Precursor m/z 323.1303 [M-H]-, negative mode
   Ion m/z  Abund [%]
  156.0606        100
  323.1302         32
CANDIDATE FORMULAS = C18H25FS2 (-1.8 ppm), C13H20N6O2S (+2.3 ppm), C11H25N4O3PS (-2.8 ppm); 49 CHNOPSFCl formulas within 10 ppm
FORMULA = C13H20N6O2S
FRAGMENTS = 156.0606 C6H10N3S-
SMILES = Cc1noc(C(C)(C)NC(=O)Nc2nnc(C(C)(C)C)s2)n1
INSTRUMENT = Bruker timsTOF Pro 2
COLLISION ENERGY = 20 eV
CCS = 186.3
